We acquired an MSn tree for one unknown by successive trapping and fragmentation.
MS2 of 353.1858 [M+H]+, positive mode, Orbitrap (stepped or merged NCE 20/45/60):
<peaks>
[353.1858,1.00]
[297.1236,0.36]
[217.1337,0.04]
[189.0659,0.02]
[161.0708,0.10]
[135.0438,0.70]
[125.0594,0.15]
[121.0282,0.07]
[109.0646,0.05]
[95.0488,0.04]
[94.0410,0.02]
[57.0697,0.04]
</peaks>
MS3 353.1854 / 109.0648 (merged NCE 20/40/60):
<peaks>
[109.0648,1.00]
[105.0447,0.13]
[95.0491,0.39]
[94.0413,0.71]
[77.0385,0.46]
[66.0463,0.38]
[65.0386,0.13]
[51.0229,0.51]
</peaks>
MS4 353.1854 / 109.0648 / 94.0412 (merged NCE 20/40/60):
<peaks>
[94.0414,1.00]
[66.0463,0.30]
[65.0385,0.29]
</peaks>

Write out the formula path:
C21H25N2O3+, minus C14H16N2O2 gives C7H9O+, minus CH3 gives C6H6O+
- Molecular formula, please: C21H24N2O3
- Which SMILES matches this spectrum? CC(C)CN1C(=O)CCc2cc(NC(=O)c3cccc(OC)c3)ccc21
